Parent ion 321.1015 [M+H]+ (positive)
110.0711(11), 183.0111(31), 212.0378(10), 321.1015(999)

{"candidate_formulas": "C14H16N4O3S (-0.3 ppm), C12H18F2N4S2 (+0.4 ppm), C17H12F4N2 (+1.8 ppm), C14H13F5N2O (-1.8 ppm), C13H20O7S (+3.9 ppm); 37 CHNOPSFCl formulas within 5 ppm", "formula": "C14H16N4O3S", "fragments": "183.0111 C8H7O3S+", "smiles": "c1cc(S(=O)(=O)N2CC(Cn3cncn3)C2)ccc1C(C)=O", "instrument": "Orbitrap ID-X", "collision_energy": "NCE 20%"}
